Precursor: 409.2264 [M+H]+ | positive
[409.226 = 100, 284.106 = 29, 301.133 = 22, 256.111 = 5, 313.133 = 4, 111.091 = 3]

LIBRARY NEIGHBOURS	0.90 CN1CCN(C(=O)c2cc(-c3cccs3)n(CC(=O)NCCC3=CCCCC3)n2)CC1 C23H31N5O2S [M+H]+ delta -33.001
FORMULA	C20H32N4O3S
FRAGMENTS	301.133 C12H21N4O3S+, 284.106 C12H18N3O3S+, 256.111 C11H18N3O2S+
GROUPS	amide, sulfonamide, piperidine, imidazole
SMILES	CC(C)n1cnc(S(=O)(=O)N2CCC(C(=O)NCCC3=CCCCC3)CC2)c1
NAME	N-[2-(CYCLOHEX-1-EN-1-YL)ETHYL]-1-{[1-(PROPAN-2-YL)-1H-IMIDAZOL-4-YL]SULFONYL}PIPERIDINE-4-CARBOXAMIDE
INSTRUMENT	Orbitrap ID-X
COLLISION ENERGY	NCE 20%
